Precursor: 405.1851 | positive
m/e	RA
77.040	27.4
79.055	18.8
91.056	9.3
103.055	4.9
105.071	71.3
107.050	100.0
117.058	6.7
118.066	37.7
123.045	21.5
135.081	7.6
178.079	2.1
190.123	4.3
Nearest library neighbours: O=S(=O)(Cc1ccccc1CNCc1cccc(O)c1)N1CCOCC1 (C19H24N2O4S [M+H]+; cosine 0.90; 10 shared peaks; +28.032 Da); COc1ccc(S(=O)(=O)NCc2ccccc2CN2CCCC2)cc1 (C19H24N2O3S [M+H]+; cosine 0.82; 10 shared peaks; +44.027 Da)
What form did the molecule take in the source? [M+H]+
Formula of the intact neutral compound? C21H28N2O4S
Which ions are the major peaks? 135.081 C9H11O+; 118.066 C8H8N+; 117.058 C8H7N+; 107.050 C7H7O+; 105.071 C8H9+; 91.056 C7H7+; 79.055 C6H7+; 77.040 C6H5+
Are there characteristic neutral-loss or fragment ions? 91.056 = benzyl/tropylium; 77.040 = phenyl
How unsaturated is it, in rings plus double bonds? 9
What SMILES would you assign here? CCOc1ccc(S(=O)(=O)NCc2ccccc2CN2CCC(O)C2)c(C)c1
Instrument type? Bruker timsTOF Pro 2
CE: 60 eV
Collision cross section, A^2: 196.5
